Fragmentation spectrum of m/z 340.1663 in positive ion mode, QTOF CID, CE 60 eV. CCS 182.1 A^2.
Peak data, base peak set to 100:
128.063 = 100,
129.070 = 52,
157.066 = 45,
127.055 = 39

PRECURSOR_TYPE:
[M+H]+
Write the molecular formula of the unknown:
C19H21N3O3
Groups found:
amide, benzene ring, morpholine
SMILES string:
Cc1nnc(C2CN(C(=O)c3ccc4c(c3)CCC=C4)CC(C)O2)o1
